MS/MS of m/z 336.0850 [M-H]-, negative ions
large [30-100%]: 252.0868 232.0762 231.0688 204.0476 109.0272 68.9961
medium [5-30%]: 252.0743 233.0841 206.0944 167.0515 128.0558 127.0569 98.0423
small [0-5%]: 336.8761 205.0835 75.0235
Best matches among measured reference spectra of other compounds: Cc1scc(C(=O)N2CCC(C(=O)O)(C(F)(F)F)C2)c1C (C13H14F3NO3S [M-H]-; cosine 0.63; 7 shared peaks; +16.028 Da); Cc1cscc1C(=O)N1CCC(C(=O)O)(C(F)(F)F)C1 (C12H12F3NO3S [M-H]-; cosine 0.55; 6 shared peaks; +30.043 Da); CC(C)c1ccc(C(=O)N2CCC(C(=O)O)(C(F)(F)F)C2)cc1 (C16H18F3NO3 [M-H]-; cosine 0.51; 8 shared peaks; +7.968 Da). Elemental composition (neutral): C17H14F3NO3. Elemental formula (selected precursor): C17H13F3NO3-. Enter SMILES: O=C(c1ccc2ccccc2c1)N1CCC(C(=O)O)(C(F)(F)F)C1. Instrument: Bruker timsTOF Pro 2. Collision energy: 40 eV. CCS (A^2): 186.2.
